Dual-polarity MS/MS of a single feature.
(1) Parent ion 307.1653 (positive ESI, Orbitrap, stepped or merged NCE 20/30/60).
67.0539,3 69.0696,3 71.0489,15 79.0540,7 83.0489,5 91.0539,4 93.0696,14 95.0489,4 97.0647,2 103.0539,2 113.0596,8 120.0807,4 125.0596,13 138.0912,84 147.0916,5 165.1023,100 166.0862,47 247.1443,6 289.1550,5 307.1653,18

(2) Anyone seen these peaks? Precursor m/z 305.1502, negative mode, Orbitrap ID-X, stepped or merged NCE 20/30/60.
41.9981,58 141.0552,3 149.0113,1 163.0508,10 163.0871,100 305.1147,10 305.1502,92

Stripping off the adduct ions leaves 306.1580 from 307.1653 as [M+H]+, 306.1575 from 305.1502 as [M-H]-.
formula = C16H22N2O4
fragments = from the [M+H]+ precursor, 165.1023 C9H13N2O+, 125.0596 C7H9O2+, 113.0596 C6H9O2+, 93.0696 C7H9+, 71.0489 C4H7O+
smiles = CC(C)c1ccc(C(=O)NC2(CC(=O)O)CCOCC2)nc1
